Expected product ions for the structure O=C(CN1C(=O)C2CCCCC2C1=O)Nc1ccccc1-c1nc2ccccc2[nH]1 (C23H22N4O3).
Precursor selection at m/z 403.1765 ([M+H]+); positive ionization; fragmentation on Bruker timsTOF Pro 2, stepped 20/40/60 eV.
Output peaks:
Intense, >30% | 403.1780 [C23H23N4O3+] 210.1035 [C13H12N3+] 166.0871 [C9H12NO2+]
Moderate, 5-30% | 81.0707 [C6H9+] 95.0497 [C6H7O+] 385.1665 [C23H21N4O2+] 95.0860 [C7H11+] 110.0970 [C7H12N+]
Faint, <5% | 222.1033 [C14H12N3+] 109.0653 [C7H9O+] 93.0704 [C7H9+] 138.0919 [C8H12NO+]
Ion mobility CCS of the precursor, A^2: 194.8
